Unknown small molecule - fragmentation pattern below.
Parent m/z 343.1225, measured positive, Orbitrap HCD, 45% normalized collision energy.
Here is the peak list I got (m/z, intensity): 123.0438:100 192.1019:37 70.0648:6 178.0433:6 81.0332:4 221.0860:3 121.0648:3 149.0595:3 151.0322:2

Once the [M+H]+ adduct is accounted for, M = 343.1225 - 1.0073 = 342.1152 Da.
For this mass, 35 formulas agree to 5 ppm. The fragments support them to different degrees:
C17H18N4O2S +0.5 ppm, 100%
C16H20ClFN2O3 +1.7 ppm, 100%
C15H20FN2O4P +2.2 ppm, 100%
C14H19FN4O3S -2.8 ppm, 100%
C14H16F2N4O4 +3.7 ppm, 99%
Tie-break: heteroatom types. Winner C17H18N4O2S (+0.5 ppm, RDBE 11); runner-up C16H20ClFN2O3 needs more element kinds.
Reading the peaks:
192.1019 C11H14NO2+, loss of C6H5N3S
178.0433 C8H8N3S+, loss of C9H11NO2
123.0438 C7H7O2+, loss of C10H12N4S
81.0332 C5H5O+, loss of C12H14N4OS
70.0648 C4H8N+, loss of C13H11N3O2S
Structural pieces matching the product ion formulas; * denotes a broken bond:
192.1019 *CCN(CC*)C(=O)c1cc(C)oc1C
123.0438 *C(=O)c1cc(C)oc1C
Answer: C17H18N4O2S, Cc1cc(C(=O)N2CCN(c3ncnc4ccsc34)CC2)c(C)o1
